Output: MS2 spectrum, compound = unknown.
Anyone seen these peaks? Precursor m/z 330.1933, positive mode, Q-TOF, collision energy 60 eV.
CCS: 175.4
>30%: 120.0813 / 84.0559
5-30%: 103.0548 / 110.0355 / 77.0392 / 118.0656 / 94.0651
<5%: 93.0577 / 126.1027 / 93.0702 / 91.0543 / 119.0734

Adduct [M+H]+ -> M = 330.1933 - 1.0073 = 329.1860 Da
formula_candidates=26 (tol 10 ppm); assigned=C17H23N5O2; error=+2.6 ppm; rdbe=9
How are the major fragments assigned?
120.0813 C8H10N+, loss of C9H14N4O2
110.0355 C4H4N3O+, loss of C13H20N2O
103.0548 C8H7+, loss of C9H17N5O2
84.0559 C3H6N3+, loss of C14H18N2O2
77.0392 C6H5+, loss of C11H19N5O2; phenyl
Cleaved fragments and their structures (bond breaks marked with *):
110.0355 *C(=O)Nc1cnn(*)c1
103.0548 *CCc1ccc(*)cc1
84.0559 *Nc1cnn(*)c1
77.0392 *c1ccc(*)cc1
This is N-{4-[2-({[1-(propan-2-yl)-1H-pyrazol-4-yl]carbamoyl}amino)ethyl]phenyl}acetamide (C17H23N5O2): CC(=O)Nc1ccc(CCNC(=O)Nc2cnn(C(C)C)c2)cc1
